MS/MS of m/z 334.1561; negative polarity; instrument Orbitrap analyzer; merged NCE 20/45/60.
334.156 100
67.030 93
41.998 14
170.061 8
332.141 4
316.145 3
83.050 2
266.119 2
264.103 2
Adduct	[M-H]-
Candidate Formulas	C20H21N3O2 (0.0 ppm), C11H23FN7O2P (-0.3 ppm), C17H25ClF3N (+1.8 ppm), C13H21N9S (-2.0 ppm); 19 CHNOPSFCl formulas within 5 ppm
Formula	C20H21N3O2
Fragments	170.061 C11H8NO-; 67.030 C3H3N2-; 41.998 CNO-
Groups	amide; alcohol; benzene ring; imidazole
Smiles	O=C(NC1CC(Cn2ccnc2)CC1O)c1ccc2ccccc2c1
